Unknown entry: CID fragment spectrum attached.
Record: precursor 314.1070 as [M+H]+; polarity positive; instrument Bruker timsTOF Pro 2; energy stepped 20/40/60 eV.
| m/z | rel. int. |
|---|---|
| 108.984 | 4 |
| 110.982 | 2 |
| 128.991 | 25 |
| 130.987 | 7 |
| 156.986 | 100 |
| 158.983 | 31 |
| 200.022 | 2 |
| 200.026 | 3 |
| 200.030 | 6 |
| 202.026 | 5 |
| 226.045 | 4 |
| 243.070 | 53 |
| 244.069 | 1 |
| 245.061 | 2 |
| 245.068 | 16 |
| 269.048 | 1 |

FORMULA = C14H17ClFN3O2
SMILES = CCNC(=O)N1CCN(C(=O)c2cc(Cl)ccc2F)CC1
